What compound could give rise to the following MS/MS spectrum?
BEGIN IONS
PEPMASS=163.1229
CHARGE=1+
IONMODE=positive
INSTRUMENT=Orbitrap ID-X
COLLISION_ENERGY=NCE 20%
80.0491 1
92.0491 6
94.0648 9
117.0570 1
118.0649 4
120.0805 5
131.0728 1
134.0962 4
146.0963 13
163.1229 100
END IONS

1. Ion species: [M+H]+
2. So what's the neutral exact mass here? 162.1157
3. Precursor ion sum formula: C10H15N2+
4. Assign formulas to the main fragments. 146.0963 C10H12N+; 94.0648 C6H8N+; 92.0491 C6H6N+
5. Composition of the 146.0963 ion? C10H12N+
6. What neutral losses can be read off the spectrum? H3N (ammonia) to 146.0963
7. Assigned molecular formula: C10H14N2
8. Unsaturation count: 5
9. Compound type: Alkaloids and derivatives
10. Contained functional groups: secondary amine; pyridine; piperidine
11. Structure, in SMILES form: c1cncc(C2CCCCN2)c1
